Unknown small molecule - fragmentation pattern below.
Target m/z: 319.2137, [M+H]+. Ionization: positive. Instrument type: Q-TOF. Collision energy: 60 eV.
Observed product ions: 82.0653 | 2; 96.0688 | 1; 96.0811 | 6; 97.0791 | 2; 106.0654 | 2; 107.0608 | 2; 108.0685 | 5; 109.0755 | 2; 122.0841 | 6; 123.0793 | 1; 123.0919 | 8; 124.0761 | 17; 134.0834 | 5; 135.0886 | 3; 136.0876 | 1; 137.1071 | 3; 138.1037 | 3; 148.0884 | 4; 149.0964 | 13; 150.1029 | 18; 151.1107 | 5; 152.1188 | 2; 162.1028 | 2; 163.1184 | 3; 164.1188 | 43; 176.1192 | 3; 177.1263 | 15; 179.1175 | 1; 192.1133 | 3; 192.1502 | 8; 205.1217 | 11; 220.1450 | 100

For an [M+H]+ ion, the uncharged species has mass 319.2137 - 1.0073 = 318.2064 Da.
For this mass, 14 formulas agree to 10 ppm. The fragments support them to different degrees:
C15H31N2O3P -2.5 ppm, 82%
C17H26N4O2 +2.7 ppm, 99%
C16H31ClN2O2 -3.1 ppm, 65%
C10H23FN10O +7.5 ppm, 97%
Parsimony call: C17H26N4O2 (+2.7 ppm, RDBE 7) beats C10H23FN10O, which covers the fragments equally but needs more heteroatom kinds.
Annotated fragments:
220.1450 C12H18N3O+, loss of C5H9NO
164.1188 C9H14N3+, loss of C8H13NO2
150.1029 C8H12N3+, loss of C9H15NO2
149.0964 C10H13O+, loss of C7H14N4O
124.0761 C7H10NO+, loss of C10H17N3O
Likely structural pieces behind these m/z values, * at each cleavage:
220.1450 *C1(O)CCCN(c2cc(CC)nc(C)n2)C1
Match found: C17H26N4O2 / CCc1cc(N2CCCC(O)(C(=O)N3CCCC3)C2)nc(C)n1
